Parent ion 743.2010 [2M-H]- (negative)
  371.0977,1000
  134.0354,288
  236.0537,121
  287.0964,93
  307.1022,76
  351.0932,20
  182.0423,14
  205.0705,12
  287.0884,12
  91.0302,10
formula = C15H15F3N4O4
precursor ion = C30H29F6N8O8-
smiles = O=C(O)C1CN(C(=O)CCn2nc3ccccn3c2=O)CC1C(F)(F)F
instrument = Bruker timsTOF Pro 2
collision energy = stepped 20/40/60 eV
ccs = 239.3
